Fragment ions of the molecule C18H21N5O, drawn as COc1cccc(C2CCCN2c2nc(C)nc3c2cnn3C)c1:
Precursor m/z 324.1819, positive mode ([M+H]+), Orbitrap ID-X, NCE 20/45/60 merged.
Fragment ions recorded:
STRONG, above 30% of base peak: 91.054 [C7H7+], 161.096 [C11H13O+], 324.182 [C18H22N5O+]. MEDIUM, 5-30%: 105.070 [C8H9+], 107.049 [C7H7O+], 119.049 [C8H7O+], 121.065 [C8H9O+], 128.062 [C10H8+], 129.070 [C10H9+], 131.049 [C9H7O+], 146.072 [C10H10O+], 147.066 [C7H7N4+], 164.093 [C7H10N5+], 176.093 [C8H10N5+]. WEAK, below 5%: 130.078 [C10H10+], 131.085 [C10H11+], 133.065 [C9H9O+], 145.065 [C10H9O+], 148.074 [C7H8N4+], 177.101 [C8H11N5+].
